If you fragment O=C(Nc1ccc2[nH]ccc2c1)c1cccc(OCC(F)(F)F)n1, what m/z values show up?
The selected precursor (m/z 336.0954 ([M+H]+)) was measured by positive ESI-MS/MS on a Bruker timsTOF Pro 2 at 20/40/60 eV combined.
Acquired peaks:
89.0393 <12>, 93.0214 <43> C5H3NO+, 116.0500 <45> C8H6N+, 132.0688 <6>, 176.0324 <63> C7H5F3NO+, 204.0273 <12> C8H5F3NO2+, 318.0857 <100> C16H11F3N3O+, 336.0961 <58> C16H13F3N3O2+
